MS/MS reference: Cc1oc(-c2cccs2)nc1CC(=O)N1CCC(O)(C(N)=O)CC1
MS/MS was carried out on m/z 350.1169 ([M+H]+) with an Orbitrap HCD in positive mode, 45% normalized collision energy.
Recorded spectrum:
# Large (above 30% of base peak)
178.0322 [C9H8NOS+]	100.0754 [C5H10NO+]	206.0272 [C10H8NO2S+]	98.0598 [C5H8NO+]
# Medium (5-30%)
145.0971 [C6H13N2O2+]	110.0599 [C6H8NO+]	110.9897	110.0057
